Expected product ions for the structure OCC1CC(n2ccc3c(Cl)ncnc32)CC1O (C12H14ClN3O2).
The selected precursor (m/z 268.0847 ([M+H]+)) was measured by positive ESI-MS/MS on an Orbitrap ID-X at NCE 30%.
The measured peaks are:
intense [30-100%]:
154.0161 [C6H5ClN3+] / 79.0537 [C6H7+]
moderate [5-30%]:
250.0738 [C12H13ClN3O+] / 268.0845 [C12H15ClN3O2+] / 232.0634 [C12H11ClN3+] / 97.0643 [C6H9O+]
